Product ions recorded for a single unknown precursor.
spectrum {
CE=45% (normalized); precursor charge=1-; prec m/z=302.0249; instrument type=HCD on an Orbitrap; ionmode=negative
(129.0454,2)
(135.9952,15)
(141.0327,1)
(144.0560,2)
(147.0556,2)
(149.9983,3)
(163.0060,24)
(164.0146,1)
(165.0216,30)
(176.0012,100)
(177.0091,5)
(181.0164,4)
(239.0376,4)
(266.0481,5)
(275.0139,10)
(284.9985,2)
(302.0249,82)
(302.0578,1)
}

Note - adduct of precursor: [M-H]-. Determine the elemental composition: C15H11Cl2N3. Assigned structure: Clc1ccc(CNc2ncnc3ccc(Cl)cc23)cc1.
